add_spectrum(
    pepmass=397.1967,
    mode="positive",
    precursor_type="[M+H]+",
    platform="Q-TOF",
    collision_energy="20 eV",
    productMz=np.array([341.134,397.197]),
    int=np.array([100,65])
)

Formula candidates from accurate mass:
C20H26F6O (+1.6 ppm), C18H23F3N6O (+2.2 ppm), C20H29F5S (-4.0 ppm), C25H29FOS (-7.3 ppm), C12H28F4N6O2S (-9.2 ppm); 89 CHNOPSFCl formulas within 10 ppm
Assigned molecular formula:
C18H23F3N6O
Which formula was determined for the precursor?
C18H24F3N6O+
Main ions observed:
341.134 C14H16F3N6O+
Enter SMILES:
CC(C)(C)n1ncc(C(=O)N2CCCC(c3ccnc(N)n3)C2)c1C(F)(F)F
